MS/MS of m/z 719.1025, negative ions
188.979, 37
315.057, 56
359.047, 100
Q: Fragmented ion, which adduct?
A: [2M-H]-
Q: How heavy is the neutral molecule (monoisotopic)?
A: 360.0547
Q: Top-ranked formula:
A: C14H17ClN2O5S
Q: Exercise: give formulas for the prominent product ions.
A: 315.057 C13H16ClN2O3S-
Q: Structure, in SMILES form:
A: Cc1c(C(=O)O)cc(Cl)cc1S(=O)(=O)N1CCC(C(N)=O)CC1
Q: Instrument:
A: Bruker timsTOF Pro 2
Q: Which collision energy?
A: 40 eV
Q: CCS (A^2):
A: 246.1
